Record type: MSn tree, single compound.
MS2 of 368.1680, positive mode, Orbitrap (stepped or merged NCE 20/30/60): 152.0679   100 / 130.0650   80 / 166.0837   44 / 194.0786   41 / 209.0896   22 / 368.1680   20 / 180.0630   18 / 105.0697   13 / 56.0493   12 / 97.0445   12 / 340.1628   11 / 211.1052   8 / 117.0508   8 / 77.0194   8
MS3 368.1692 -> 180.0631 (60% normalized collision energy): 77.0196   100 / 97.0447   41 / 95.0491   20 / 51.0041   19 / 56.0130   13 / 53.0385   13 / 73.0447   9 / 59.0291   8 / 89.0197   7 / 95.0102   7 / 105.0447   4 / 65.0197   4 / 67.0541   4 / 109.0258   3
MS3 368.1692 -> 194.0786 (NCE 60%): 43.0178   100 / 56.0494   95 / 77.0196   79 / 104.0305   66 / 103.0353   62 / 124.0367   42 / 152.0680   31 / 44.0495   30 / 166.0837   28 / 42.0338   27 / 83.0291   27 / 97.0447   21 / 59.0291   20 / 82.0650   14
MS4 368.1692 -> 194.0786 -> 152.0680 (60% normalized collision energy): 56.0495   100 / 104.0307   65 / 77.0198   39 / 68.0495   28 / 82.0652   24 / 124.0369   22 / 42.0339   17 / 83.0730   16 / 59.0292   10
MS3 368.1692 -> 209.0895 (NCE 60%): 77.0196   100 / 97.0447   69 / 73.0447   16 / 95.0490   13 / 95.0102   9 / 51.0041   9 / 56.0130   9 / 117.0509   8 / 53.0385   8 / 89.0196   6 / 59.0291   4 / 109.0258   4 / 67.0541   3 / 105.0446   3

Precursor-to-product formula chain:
C17H21F3N5O+ -(C10H12N4)-> C7H9F3NO+
C17H21F3N5O+ -(C9H10N4)-> C8H11F3NO+ -(C2H2O)-> C6H9F3N+
1. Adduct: [M+H]+
2. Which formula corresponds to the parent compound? C17H20F3N5O
3. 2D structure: Cc1ccc(Cc2nnn(CC(=O)N3CCCC(C(F)(F)F)C3)n2)cc1
